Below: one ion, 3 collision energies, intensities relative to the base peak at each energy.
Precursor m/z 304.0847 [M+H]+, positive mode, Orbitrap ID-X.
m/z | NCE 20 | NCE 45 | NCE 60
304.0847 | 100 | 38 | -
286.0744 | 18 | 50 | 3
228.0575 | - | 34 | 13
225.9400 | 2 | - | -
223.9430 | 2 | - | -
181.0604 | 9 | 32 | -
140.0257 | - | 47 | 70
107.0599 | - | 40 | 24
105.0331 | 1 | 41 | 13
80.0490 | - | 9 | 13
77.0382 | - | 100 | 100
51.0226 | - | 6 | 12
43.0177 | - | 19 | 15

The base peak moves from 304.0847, C15H15ClN3O2+, at the lowest energy to 77.0382, C6H5+, at the highest.
fragments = 286.0744 C15H13ClN3O+; 140.0257 C7H7ClN+; 107.0599 C6H7N2+; 77.0382 C6H5+; 43.0177 C2H3O+
formula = C15H14ClN3O2
smiles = c1(NC(=O)c2cc3c(nn2)CCOC3)ccc(C)cc1Cl
name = N-(2-chloro-4-methylphenyl)-5H,7H,8H-pyrano[4,3-c]pyridazine-3-carboxamide
